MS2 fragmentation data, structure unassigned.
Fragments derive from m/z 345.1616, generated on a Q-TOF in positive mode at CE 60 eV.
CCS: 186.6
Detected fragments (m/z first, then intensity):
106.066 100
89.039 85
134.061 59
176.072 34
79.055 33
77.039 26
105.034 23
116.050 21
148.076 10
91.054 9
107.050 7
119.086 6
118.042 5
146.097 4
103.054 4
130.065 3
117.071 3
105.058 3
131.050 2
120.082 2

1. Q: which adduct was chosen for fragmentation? [M+H]+
2. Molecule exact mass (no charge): 344.1536
3. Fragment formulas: 148.076 C9H10NO+; 116.050 C8H6N+; 106.066 C7H8N+; 91.054 C7H7+; 89.039 C7H5+
4. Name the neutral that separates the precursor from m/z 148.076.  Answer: C10H12FNO2
5. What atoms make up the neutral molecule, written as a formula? C19H21FN2O3
6. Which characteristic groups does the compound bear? amide, benzene ring, aryl fluoride
7. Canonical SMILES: CC(=O)NCc1ccc(C(=O)NCC(C)Oc2ccccc2F)cc1
